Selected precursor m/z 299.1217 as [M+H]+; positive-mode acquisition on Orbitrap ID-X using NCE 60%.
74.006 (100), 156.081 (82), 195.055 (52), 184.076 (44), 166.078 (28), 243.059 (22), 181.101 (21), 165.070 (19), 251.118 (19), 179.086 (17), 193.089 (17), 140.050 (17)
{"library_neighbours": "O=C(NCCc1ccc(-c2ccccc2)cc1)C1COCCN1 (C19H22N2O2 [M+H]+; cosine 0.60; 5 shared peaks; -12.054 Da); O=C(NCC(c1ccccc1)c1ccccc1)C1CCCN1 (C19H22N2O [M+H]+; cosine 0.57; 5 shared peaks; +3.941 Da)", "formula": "C17H18N2OS", "fragments": "251.118 C16H15N2O+, 243.059 C13H11N2OS+, 195.055 C12H7N2O+", "class": "Diazanaphthalenes", "smiles": "CSc1nc(=O)c2c([nH]1)-c1ccccc1CC21CCCC1"}
